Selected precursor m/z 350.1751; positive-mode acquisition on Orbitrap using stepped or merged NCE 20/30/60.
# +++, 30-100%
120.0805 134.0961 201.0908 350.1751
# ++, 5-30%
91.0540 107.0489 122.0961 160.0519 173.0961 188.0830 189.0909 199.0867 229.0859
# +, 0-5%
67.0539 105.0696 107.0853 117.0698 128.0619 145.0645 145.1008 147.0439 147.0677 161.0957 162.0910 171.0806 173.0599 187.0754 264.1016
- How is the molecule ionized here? [M+H]+
- What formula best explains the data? C22H23NO3
- List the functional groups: amide, benzene ring, furan
- 2D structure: Cc1ccc(C)c(NC(=O)COc2ccc3oc4c(c3c2)CCCC4)c1
